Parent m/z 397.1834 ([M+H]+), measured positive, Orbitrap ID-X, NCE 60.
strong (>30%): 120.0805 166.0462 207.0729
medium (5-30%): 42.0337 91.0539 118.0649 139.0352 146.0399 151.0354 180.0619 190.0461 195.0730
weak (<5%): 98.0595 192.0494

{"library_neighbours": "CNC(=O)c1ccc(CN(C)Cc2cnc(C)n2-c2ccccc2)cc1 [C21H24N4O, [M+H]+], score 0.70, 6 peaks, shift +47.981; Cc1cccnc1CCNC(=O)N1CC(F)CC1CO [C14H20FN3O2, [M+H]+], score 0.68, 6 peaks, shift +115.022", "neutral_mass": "396.1762", "formula": "C22H22F2N4O", "fragments": "207.0729 C11H9F2N2+, 190.0461 C11H6F2N+, 120.0805 C8H10N+, 118.0649 C8H8N+, 91.0539 C7H7+", "groups": "lactam, aniline nitrogen, benzene ring, pyrazole, aryl fluoride", "smiles": "c1(NCc2cn(C)nc2-c2cc(F)ccc2F)cccc(CN2CCCC2=O)c1"}
